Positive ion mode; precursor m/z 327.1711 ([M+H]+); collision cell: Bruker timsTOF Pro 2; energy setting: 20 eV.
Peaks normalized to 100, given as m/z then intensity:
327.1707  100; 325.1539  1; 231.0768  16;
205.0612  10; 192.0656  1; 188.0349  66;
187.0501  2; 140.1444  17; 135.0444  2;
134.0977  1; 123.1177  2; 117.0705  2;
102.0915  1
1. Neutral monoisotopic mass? 326.1630
2. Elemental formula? C19H22N2O3
3. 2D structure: CC1CC2CCCCC2N1C(=O)c1ccc(-c2ccco2)[nH]c1=O
